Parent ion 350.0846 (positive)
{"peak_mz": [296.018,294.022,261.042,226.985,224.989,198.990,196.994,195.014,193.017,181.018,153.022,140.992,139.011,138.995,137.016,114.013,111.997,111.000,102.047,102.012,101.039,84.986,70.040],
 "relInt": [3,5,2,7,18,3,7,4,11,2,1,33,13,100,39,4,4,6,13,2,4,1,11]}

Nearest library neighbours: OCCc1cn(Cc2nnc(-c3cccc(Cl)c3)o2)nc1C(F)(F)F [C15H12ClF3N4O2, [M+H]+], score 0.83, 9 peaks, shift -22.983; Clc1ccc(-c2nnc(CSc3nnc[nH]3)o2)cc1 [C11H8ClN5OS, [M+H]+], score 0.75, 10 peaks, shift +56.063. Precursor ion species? [M+H]+. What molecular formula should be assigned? C15H16ClN5OS. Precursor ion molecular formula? C15H17ClN5OS+. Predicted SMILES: CC(C)(C)n1cnnc1SCc1nnc(-c2cccc(Cl)c2)o1. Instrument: Bruker timsTOF Pro 2. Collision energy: 40 eV. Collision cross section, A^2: 185.8.
